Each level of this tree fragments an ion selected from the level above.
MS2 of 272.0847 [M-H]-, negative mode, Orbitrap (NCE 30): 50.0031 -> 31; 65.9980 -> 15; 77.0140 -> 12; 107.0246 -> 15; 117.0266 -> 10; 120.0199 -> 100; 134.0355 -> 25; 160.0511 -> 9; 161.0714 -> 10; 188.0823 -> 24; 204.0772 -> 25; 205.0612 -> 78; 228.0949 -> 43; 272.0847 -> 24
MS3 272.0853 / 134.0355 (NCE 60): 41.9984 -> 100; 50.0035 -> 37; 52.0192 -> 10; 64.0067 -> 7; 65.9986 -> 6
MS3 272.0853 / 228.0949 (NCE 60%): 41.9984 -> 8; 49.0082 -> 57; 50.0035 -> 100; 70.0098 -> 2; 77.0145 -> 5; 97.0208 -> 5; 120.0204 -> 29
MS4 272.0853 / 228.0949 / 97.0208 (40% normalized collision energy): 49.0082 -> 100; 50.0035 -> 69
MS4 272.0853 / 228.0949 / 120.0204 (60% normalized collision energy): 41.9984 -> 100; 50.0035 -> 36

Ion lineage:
C11H12F2N3O3-, minus C5H8F2O2 gives C6H4N3O-
C11H12F2N3O3-, minus CO2 gives C10H12F2N3O-, minus C6H10FNO gives C4H2FN2-
C11H12F2N3O3-, minus CO2 gives C10H12F2N3O-, minus C5H10F2 gives C5H2N3O-
Question: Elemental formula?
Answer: C11H13F2N3O3
Question: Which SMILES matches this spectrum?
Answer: O=C(O)C1CCCN(C(=O)c2cnn(C(F)F)c2)C1
